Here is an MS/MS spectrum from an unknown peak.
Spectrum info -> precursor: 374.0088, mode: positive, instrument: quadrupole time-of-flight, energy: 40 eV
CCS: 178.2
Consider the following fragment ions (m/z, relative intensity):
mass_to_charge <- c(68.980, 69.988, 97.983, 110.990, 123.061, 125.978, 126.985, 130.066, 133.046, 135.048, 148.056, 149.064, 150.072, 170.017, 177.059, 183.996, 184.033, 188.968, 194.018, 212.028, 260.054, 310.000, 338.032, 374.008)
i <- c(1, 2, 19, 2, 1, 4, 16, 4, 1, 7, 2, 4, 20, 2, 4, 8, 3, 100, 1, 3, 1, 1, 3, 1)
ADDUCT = [M+H]+
NEUTRAL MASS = 373.0009
FORMULA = C15H13ClFNO3S2
SMILES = CS(=O)(=O)c1ccc(C(=O)N2CCCc3cc(F)cc(Cl)c32)s1
